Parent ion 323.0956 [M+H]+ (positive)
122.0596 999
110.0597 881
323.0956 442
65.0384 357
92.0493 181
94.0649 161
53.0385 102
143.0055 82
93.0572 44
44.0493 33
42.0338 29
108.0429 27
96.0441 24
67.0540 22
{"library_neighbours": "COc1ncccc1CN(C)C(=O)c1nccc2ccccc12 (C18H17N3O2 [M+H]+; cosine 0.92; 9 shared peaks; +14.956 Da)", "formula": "C16H16ClFN2O2", "precursor_ion": "C16H17ClFN2O2+", "rdbe": "9", "smiles": "COc1ncccc1CN(C)C(=O)Cc1c(F)cccc1Cl", "name": "2-(2-CHLORO-6-FLUOROPHENYL)-N-[(2-METHOXYPYRIDIN-3-YL)METHYL]-N-METHYLACETAMIDE", "instrument": "Orbitrap ID-X, MSn scans merged into one pseudo-MS2", "collision_energy": "NCE 20/30/40/60 merged"}
